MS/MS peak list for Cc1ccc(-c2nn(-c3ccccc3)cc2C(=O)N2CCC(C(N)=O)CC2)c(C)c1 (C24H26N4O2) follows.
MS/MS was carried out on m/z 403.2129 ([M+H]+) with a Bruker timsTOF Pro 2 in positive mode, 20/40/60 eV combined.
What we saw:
77.039 | 5; 104.050 | 8; 130.066 | 5; 144.081 | 13; 172.076 | 3; 230.096 | 7; 231.098 | 6; 232.100 | 10; 246.114 | 4; 247.123 | 31; 275.118 | 100; 403.213 | 16
Collision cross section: 205.7
